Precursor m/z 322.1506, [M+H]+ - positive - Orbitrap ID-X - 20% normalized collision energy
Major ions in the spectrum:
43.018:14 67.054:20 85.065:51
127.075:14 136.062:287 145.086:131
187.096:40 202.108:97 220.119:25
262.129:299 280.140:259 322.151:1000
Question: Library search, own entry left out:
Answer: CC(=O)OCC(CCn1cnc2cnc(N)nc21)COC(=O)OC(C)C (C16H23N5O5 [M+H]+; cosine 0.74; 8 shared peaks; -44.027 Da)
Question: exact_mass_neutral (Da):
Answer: 321.1437
Question: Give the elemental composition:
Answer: C14H19N5O4
Question: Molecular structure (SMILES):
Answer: CC(=O)OCC(CCn1cnc2cnc(N)nc21)COC(C)=O
Question: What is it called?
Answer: famciclovir
